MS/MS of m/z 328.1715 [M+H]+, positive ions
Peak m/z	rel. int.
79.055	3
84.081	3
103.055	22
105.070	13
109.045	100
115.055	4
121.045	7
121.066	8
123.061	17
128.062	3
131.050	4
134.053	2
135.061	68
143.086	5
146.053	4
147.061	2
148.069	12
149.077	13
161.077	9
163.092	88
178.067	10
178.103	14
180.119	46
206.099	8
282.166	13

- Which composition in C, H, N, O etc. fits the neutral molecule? C20H22FNO2
- Formula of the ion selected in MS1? C20H23FNO2+
- What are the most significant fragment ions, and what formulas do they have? 282.166 C19H21FN+; 180.119 C11H15FN+; 178.103 C11H13FN+; 163.092 C11H12F+; 149.077 C10H10F+; 135.061 C9H8F+; 123.061 C8H8F+; 109.045 C7H6F+
- Annotated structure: O=C(C(O)Cc1ccccc1)N1CCC(c2ccc(F)cc2)CC1
- Instrument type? Bruker timsTOF Pro 2
- Which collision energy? 40 eV
- CCS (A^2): 181.4
